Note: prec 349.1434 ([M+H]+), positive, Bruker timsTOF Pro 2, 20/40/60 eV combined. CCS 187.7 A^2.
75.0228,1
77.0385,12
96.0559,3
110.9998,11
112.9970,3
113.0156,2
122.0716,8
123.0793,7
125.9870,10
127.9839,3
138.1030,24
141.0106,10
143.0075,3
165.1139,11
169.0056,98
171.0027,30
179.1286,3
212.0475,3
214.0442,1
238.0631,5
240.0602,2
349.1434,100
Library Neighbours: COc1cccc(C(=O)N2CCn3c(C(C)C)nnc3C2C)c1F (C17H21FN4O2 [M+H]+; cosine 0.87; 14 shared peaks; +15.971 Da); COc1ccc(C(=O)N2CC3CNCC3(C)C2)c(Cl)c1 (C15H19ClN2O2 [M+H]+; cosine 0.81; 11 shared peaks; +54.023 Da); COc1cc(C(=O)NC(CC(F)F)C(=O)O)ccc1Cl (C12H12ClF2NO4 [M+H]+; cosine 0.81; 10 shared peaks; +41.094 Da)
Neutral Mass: 348.1353
Candidate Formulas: C11H25FN2O7S (-1.5 ppm), C17H21ClN4O2 (+2.4 ppm), C15H22F6S (+4.3 ppm); 81 CHNOPSFCl formulas within 10 ppm
Formula: C17H21ClN4O2
Diagnostic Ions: 77.0385 = phenyl
Smiles: COc1ccc(C(=O)N2CCn3c(C(C)C)nnc3C2C)cc1Cl
Name: 7-(3-chloro-4-methoxybenzoyl)-8-methyl-3-(propan-2-yl)-5H,6H,7H,8H-[1,2,4]triazolo[4,3-a]pyrazine
